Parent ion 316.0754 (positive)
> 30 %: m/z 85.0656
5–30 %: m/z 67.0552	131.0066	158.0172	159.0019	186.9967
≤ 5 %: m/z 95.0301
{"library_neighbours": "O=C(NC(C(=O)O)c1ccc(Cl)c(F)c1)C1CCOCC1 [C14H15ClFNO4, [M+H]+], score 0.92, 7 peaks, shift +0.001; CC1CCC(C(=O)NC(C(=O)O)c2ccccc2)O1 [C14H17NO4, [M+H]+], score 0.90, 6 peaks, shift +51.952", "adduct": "[M+H]+", "formula": "C14H15ClFNO4", "fragments": "186.9967 C8H5ClFO2+; 159.0019 C7H5ClFO+; 158.0172 C7H6ClFN+; 131.0066 C6H5ClF+; 95.0301 C6H4F+; 85.0656 C5H9O+; 67.0552 C5H7+", "groups": "carboxylic acid; amide; benzene ring; aryl fluoride; aryl chloride", "smiles": "C1CCOC(C(=O)NC(C(=O)O)c2ccc(Cl)c(F)c2)C1", "instrument": "Bruker timsTOF Pro 2", "collision_energy": "40 eV", "ccs": "171.9"}
